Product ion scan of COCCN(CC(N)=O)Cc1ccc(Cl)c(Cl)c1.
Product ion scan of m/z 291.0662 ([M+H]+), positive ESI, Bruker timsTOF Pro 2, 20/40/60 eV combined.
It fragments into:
major, over 30% at m/z 158.9768 [C7H5Cl2+].
moderate, 5 to 30% at m/z 89.0388 [C7H5+] 122.9999 [C7H4Cl+] 124.0074 [C7H5Cl+] 246.0456 [C11H14Cl2NO+] 291.0675 [C12H17Cl2N2O2+].
minor, up to 5% at m/z 98.9997 131.0813 [C5H11N2O2+] 132.9605 259.0402 [C11H13Cl2N2O+].
CCS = 163.3
